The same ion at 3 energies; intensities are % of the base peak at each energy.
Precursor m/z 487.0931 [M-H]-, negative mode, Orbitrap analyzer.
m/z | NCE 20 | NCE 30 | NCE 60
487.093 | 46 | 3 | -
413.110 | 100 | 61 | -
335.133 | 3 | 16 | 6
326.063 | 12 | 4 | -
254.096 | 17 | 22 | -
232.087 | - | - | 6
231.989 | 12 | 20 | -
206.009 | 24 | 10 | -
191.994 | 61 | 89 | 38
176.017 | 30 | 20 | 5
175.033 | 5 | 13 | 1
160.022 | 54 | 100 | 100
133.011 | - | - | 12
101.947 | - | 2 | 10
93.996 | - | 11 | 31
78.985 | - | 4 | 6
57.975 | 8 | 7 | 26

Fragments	326.063 C13H16N3O3S2-; 254.096 C11H16N3O2S-; 93.996 CH4NO2S-; 57.975 CNS-
Formula	C22H24N4O3S3
Smiles	CS(=O)(=O)N1CCN(c2ccccc2NC(=O)CSc2nc(-c3ccccc3)cs2)CC1
